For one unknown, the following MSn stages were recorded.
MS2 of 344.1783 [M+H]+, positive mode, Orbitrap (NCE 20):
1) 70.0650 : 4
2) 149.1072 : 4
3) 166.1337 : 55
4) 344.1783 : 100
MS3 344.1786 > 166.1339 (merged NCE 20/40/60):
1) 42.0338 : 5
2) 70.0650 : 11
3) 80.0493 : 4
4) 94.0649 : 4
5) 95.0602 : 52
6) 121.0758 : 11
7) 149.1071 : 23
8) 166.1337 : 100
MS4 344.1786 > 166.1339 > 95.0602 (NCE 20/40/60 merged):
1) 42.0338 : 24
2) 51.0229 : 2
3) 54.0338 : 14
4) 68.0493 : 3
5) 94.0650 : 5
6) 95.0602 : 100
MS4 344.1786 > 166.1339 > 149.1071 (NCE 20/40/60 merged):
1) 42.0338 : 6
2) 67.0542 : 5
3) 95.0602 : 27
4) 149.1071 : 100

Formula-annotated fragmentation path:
C19H26N3OS+ -(C10H10OS)-> C9H16N3+ -(C4H9N)-> C5H7N2+
C19H26N3OS+ -(C10H10OS)-> C9H16N3+ -(H3N)-> C9H13N2+
Formula: C19H25N3OS
Smiles: CSc1ccc(CCC(=O)N2CCCC(c3cnn(C)c3)C2)cc1
